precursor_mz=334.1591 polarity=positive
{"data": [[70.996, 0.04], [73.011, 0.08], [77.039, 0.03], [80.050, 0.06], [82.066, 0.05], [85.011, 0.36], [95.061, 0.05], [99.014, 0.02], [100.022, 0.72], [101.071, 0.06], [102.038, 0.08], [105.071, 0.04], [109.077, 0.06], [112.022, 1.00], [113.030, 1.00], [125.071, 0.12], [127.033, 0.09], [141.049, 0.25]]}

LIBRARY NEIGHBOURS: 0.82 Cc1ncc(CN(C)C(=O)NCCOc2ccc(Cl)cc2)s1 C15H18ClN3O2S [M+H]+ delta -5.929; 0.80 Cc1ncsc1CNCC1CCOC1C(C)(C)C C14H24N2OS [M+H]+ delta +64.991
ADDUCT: [M+H]+
NEUTRAL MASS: 333.1511
CANDIDATE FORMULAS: C17H23N3O2S (+2.2 ppm), C14H21F2N3O4 (+5.4 ppm), C10H26ClFN5O2P (+6.5 ppm); 47 CHNOPSFCl formulas within 10 ppm
FORMULA: C17H23N3O2S
FRAGMENTS: 113.030 C5H7NS+; 112.022 C5H6NS+; 100.022 C4H6NS+
DIAGNOSTIC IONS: 77.039 = phenyl
SMILES: Cc1cccc(C)c1OCCNC(=O)N(C)Cc1scnc1C
INSTRUMENT: Bruker timsTOF Pro 2
COLLISION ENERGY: 60 eV
CCS: 175.8
